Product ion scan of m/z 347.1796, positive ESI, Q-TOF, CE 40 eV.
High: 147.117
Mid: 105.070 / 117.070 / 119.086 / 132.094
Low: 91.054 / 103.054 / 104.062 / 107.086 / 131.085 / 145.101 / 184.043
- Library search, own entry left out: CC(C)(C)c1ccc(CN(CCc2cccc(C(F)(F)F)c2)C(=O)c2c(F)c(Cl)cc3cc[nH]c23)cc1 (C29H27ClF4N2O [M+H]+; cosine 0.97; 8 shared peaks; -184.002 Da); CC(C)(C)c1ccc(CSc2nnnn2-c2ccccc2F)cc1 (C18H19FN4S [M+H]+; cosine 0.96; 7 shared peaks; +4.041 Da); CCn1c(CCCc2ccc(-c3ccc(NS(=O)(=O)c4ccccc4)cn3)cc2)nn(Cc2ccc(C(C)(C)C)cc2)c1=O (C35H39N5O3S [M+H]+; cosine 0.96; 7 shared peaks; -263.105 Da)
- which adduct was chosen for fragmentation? [M+H]+
- Calc. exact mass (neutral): 346.1715
- Predicted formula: C19H26N2O2S
- Formula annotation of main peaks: 147.117 C11H15+; 132.094 C10H12+; 119.086 C9H11+
- Compound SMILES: CC(NCc1ccc(C(C)(C)C)cc1)c1cccc(S(N)(=O)=O)c1
